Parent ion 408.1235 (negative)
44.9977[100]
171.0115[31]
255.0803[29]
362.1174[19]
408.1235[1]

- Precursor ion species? [M+HCOO]-
- What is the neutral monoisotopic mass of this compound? 363.1253
- Formula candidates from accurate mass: C17H21N3O4S (+0.1 ppm), C15H23FNO6P (+1.6 ppm), C10H21N9O2S2 (-1.8 ppm), C13H24ClF2NO6 (-2.0 ppm), C23H16F3N (+5.0 ppm); 52 CHNOPSFCl formulas within 5 ppm
- What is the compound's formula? C17H21N3O4S
- Precursor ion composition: C18H22N3O6S-
- Write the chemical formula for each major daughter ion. 362.1174 C17H20N3O4S-, 171.0115 C7H7O3S-
- Which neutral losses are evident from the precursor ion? CH2O2 (formic acid from the adduct) to 362.1174
- Can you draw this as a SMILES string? CC(N)CC(=O)NCc1cccnc1Oc1cccc(S(C)(=O)=O)c1
- Instrument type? Orbitrap ID-X
- Energy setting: 15% (normalized)
